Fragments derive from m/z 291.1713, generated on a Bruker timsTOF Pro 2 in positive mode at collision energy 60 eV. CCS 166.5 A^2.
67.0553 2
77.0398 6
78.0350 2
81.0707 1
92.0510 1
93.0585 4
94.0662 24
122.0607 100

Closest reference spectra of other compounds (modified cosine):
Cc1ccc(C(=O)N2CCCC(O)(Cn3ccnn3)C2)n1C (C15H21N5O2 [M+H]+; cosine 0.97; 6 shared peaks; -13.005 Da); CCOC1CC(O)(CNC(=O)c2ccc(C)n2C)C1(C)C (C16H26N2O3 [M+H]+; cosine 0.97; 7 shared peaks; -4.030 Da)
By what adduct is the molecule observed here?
[M+H]+
Suggest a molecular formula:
C16H22N2O3
Determine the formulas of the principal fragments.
122.0607 C7H8NO+; 94.0662 C6H8N+; 93.0585 C6H7N+; 77.0398 C6H5+
Functional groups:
carboxylic acid; amide; pyrrolidine
Tentative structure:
Cc1ccc(C(=O)N2C(C(=O)O)CC3CCCCC32)n1C
